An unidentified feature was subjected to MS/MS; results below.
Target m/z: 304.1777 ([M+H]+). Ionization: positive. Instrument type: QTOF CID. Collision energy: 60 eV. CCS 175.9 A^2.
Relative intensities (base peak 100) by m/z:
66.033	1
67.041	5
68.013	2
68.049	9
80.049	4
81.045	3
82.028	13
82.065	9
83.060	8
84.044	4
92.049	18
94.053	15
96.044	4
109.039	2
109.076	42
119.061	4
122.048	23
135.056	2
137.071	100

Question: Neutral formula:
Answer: C15H21N5O2
Question: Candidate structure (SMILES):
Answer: CCc1nn(C)cc1C(=O)NC1CCOC1c1cnn(C)c1
Question: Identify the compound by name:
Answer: 3-ethyl-1-methyl-N-[(2R,3S)-2-(1-methyl-1H-pyrazol-4-yl)oxolan-3-yl]-1H-pyrazole-4-carboxamide
